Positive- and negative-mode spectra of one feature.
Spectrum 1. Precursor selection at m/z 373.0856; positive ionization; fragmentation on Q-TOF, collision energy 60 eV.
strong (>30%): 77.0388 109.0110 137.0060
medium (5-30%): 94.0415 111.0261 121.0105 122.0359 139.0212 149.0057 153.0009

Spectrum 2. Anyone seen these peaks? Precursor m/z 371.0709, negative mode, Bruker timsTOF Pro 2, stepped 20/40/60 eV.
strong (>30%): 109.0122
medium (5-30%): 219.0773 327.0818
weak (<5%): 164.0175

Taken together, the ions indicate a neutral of 372.0783 from 373.0856 as [M+H]+, 372.0782 from 371.0709 as [M-H]-.
Formula	C18H16N2O5S
Fragments	from the [M+H]+ precursor, 153.0009 C7H5O2S+; 137.0060 C7H5OS+; 111.0261 C6H7S+; 109.0110 C6H5S+; 77.0388 C6H5+
Smiles	c1(SCc2nc(-c3ccc(OC)c(OC)c3)no2)ccccc1C(=O)O
